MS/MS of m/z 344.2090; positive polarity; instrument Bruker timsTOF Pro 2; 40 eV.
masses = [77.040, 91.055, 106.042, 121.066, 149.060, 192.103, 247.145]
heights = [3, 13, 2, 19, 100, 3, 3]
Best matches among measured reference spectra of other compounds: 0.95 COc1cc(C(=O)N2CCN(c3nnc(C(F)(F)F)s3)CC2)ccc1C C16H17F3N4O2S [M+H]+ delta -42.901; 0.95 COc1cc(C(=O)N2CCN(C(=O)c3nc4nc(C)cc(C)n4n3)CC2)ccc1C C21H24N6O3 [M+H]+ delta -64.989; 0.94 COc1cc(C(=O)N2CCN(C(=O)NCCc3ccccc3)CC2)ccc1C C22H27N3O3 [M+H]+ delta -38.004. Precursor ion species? [M+H]+. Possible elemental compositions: C12H31Cl2N7 (-0.2 ppm), C18H25N5O2 (+2.6 ppm), C10H30ClN9S (-4.7 ppm), C14H31ClFN3O3 (-6.0 ppm), C23H25N3 (-9.1 ppm); 28 CHNOPSFCl formulas within 10 ppm. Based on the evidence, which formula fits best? C18H25N5O2. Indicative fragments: 77.040 = phenyl. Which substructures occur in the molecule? amide, methoxy, tertiary amine, benzene ring, piperazine. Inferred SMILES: CCc1nc(CN2CCN(C(=O)c3ccc(C)c(OC)c3)CC2)n[nH]1. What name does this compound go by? 1-[(5-ethyl-1H-1,2,4-triazol-3-yl)methyl]-4-(3-methoxy-4-methylbenzoyl)piperazine.
